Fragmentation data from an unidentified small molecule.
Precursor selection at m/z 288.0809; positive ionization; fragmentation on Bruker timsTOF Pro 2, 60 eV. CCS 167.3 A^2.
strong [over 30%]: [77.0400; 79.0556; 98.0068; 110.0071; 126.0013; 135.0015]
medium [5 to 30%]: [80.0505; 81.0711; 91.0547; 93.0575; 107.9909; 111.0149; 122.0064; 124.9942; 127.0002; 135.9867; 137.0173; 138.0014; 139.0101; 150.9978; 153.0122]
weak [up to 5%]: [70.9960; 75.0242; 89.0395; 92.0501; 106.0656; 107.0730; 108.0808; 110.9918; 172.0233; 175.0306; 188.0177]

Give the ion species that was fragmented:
[M+H]+
Can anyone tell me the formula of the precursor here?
C14H14N3O2S+
Seeing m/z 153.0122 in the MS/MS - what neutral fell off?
C8H9NO
Anyone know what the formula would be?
C14H13N3O2S
Unsaturation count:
10
What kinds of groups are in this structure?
thiophene; pyrimidine
Compound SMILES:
O=c1c2sccc2ncn1Cc1noc2c1CCCC2
